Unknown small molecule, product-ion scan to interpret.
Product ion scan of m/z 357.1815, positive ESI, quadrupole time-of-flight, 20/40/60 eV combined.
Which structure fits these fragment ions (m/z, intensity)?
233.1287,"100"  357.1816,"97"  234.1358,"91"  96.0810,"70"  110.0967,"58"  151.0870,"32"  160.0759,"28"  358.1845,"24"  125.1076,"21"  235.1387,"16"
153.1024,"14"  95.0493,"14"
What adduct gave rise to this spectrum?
[M+H]+
Mass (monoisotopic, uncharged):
356.1736
Top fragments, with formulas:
234.1358 C13H18N2O2+; 233.1287 C13H17N2O2+; 160.0759 C10H10NO+; 153.1024 C8H13N2O+; 151.0870 C8H11N2O+; 125.1076 C7H13N2+; 110.0967 C7H12N+; 96.0810 C6H10N+
Suggest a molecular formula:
C20H24N2O4
Hydrogen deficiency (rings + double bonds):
10
2D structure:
COc1ccccc1OCc1ccc(C(=O)N2CC3CCN(C)C3C2)o1
